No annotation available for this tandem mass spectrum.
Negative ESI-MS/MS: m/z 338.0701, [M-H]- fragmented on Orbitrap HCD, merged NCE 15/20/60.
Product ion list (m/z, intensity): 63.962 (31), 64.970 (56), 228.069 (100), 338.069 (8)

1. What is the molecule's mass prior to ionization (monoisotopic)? 339.0777
2. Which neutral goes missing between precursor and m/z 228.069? C5H2O3
3. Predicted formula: C15H17NO6S
4. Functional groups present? carboxylic acid, methoxy, sulfonamide, benzene ring, furan
5. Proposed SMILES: c1(S(=O)(=O)N(CC)Cc2ccc(OC)cc2)cc(C(=O)O)co1
